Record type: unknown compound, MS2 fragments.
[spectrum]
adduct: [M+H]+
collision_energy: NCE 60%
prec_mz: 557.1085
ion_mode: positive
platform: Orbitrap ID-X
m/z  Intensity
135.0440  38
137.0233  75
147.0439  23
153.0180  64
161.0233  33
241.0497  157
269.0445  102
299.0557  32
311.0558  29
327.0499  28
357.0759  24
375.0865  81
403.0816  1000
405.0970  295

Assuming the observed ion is [M+H]+, M is 557.1085 - 1.0073 = 556.1012 Da.
Mass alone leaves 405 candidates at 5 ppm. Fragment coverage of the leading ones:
C23H20N6O9S 0.0 ppm, 100%
C26H17ClN8O5 +0.3 ppm, 100%
C30H20O11 +1.2 ppm, 100%
Tie-break: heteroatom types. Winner C30H20O11 (+1.2 ppm, RDBE 21); runner-up C23H20N6O9S needs more element kinds.
Peak-by-peak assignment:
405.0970 C23H17O7+, loss of C7H4O4
403.0816 C23H15O7+, loss of C7H6O4
375.0865 C22H15O6+, loss of C8H6O5
269.0445 C15H9O5+, loss of C15H12O6
241.0497 C14H9O4+, loss of C16H12O7
153.0180 C7H5O4+, loss of C23H16O7; flavonoid A-ring RDA ion (1,3A+)
137.0233 C7H5O3+, loss of C23H16O8
Substructures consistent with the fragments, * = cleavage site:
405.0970 *C(c1ccc(O)c(O)c1)C(*)c1c(O)cc(O)c2c(=O)cc(-c3ccc(O)cc3)oc12
403.0816 *C(c1ccc(O)c(O)c1)C(*)c1c(O)cc(O)c2c(=O)cc(-c3ccc(O)cc3)oc12
269.0445 *c1c(O)cc(O)c2c(=O)cc(-c3ccc(O)cc3)oc12
153.0180 *Oc1cc(O)cc(O)c1C(*)=O
Reported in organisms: Garcinia nervosa
Confirmed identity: 3'-Hydroxy-Volkensiflavon, C30H20O11, c1(=O)cc(-c2ccc(O)cc2)oc2c(C3C(=O)c4c(O)cc(O)cc4OC3c3ccc(O)c(O)c3)c(O)cc(O)c12
